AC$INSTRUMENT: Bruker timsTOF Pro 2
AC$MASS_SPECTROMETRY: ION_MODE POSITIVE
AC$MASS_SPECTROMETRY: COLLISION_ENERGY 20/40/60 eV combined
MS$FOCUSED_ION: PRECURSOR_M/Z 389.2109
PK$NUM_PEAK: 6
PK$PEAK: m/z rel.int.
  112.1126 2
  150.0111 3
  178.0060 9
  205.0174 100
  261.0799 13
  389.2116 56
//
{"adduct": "[M+H]+", "formula": "C21H29ClN4O", "smiles": "CC(C)(C)n1cc(C(=O)NCCC2CCCNC2)c(-c2ccccc2Cl)n1"}
